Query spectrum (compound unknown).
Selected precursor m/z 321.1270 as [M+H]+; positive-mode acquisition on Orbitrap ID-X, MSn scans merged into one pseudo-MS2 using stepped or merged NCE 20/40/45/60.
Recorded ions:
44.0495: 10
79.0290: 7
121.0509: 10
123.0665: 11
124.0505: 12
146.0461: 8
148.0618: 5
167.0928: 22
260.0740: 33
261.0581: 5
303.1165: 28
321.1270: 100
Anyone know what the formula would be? C14H14F2N6O
Which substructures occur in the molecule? alcohol, aniline nitrogen, benzene ring, pyrazole, pyrimidine, aryl fluoride
Output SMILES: C(CO)Nc1nc(Nc2ccc(F)c(F)c2)nc2c1cnn2C
